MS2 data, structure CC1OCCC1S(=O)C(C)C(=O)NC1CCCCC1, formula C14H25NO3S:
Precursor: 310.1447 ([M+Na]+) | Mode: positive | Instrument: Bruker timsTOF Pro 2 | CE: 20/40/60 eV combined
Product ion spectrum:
mass | abundance
:-: | :-:
95.0342 | 3
120.0793 | 31
157.0296 | 8
176.1043 | 45
177.1133 | 100
225.0805 | 2
226.0877 | 50
228.0846 | 2
310.1439 | 79
